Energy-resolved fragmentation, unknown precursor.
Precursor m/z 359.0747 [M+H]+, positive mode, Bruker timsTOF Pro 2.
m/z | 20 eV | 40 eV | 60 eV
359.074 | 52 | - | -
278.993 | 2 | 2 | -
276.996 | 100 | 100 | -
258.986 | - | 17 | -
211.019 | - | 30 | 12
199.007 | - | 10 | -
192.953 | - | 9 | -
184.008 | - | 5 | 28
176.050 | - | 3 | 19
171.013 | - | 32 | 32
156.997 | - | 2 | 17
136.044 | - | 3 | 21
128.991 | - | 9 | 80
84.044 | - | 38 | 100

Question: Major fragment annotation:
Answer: 276.996 C8H7ClFN4O2S+, 258.986 C8H5ClFN4OS+, 128.991 C6H3ClF+
Question: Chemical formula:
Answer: C14H16ClFN4O2S
Question: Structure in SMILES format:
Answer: O=S(=O)(Nc1ncn(C2CCCCC2)n1)c1cc(F)cc(Cl)c1
